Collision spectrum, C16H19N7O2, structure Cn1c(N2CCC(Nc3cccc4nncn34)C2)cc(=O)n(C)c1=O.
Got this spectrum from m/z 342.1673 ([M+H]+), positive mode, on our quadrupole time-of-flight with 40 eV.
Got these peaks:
m/z (Th) | 187.099 | 145.057 | 172.075 | 147.067 | 171.068 | 185.084 | 118.041 | 180.078 | 118.066 | 159.067 | 170.072 | 160.088 | 123.056 | 120.057 | 135.067 | 151.087 | 158.067 | 342.169 | 285.146
I(rel) | 100 | 28 | 26 | 22 | 17 | 15 | 12 | 9 | 7 | 7 | 7 | 6 | 5 | 5 | 5 | 5 | 4 | 3 | 3
label | C10H11N4+ | - | - | C7H7N4+ | C9H7N4+ | C10H9N4+ | C6H4N3+ | C8H10N3O2+ | - | C8H7N4+ | C10H8N3+ | C9H10N3+ | C6H7N2O+ | C6H6N3+ | C6H7N4+ | - | - | C16H20N7O2+ | -
